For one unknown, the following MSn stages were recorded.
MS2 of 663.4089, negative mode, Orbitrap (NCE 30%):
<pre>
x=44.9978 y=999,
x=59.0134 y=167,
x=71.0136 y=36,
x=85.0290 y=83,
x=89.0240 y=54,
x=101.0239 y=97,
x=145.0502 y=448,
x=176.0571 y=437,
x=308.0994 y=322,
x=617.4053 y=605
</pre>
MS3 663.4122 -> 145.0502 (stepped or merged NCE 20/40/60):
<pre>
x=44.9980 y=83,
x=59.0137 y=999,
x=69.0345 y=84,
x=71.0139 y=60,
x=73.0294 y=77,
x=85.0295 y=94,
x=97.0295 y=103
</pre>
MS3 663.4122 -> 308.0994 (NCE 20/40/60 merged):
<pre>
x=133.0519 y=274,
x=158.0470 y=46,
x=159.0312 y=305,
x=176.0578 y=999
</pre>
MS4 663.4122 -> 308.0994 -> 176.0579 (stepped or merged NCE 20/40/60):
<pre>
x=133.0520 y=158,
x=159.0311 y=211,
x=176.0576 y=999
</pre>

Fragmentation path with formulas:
C37H59O10- -(C31H50O6)-> C6H9O4-
How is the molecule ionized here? [M+HCOO]-
Formula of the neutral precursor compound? C36H58O8
SMILES: CC1OC(OC2CCC3(C)C(CCC4(C)C3C=CC3=C5CC(C)(C)CCC5(CO)C(O)CC34C)C2(C)CO)C(O)C(O)C1O
Putative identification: Prosapogenin D
Q: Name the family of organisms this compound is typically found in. Apiaceae
